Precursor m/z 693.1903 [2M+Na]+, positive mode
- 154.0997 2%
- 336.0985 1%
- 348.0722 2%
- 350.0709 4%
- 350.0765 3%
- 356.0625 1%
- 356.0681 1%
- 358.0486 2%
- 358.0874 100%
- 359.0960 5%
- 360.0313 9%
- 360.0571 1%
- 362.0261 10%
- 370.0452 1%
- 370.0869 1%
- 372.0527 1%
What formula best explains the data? C15H12F3N5O. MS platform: Bruker timsTOF Pro 2. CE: 40 eV. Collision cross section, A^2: 246.3.
